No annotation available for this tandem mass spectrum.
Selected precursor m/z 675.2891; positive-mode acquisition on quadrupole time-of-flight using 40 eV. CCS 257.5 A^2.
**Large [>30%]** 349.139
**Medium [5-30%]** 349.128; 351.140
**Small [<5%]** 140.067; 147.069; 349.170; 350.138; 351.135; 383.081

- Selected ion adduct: [2M+Na]+
- Calc. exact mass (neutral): 326.1491
- Neutral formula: C16H18N6O2
- Which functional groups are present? amide, alcohol, pyridine, pyrazole
- 2D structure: O=C(NC1CC(Cn2cccn2)CC1O)c1ccc2ncnn2c1
